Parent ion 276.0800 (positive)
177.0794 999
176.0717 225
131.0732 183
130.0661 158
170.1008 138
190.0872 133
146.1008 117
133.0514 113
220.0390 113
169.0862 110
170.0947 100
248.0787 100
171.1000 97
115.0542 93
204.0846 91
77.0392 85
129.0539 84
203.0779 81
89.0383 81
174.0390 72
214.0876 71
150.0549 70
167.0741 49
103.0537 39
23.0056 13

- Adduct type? [M+H]+
- Possible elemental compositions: C13H13N3O2S (-0.5 ppm), C12H15ClFNO3 (+1.0 ppm), C8H16F2NO5P (-2.5 ppm), C10H11F2N3O4 (+3.5 ppm); 34 CHNOPSFCl formulas within 10 ppm
- Formula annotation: C13H13N3O2S
- Proposed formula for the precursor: C13H14N3O2S+
- Count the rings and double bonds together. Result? 9
- Resolved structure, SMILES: O=C(O)c1cccc2c1CCCN2Cc1cnns1
- MS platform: Bruker timsTOF Pro 2
- Energy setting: 20/40/60 eV combined
- Collision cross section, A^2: 226.6
